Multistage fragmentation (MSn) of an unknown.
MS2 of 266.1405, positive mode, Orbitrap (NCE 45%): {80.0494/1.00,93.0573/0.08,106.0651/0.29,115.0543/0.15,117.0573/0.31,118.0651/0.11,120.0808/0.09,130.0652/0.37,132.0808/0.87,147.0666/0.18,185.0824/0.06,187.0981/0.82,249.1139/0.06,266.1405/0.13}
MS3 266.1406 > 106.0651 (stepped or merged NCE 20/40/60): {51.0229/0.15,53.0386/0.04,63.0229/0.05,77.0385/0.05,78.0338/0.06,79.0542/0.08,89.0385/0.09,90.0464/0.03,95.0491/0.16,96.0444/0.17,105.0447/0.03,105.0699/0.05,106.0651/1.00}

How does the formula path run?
C15H16N5+ -(C8H8N4)-> C7H8N+
Determine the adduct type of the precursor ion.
[M+H]+
Proposed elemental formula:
C15H15N5
SMILES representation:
Cc1cc(C#N)nc(N2CCCC2c2cccnc2)n1
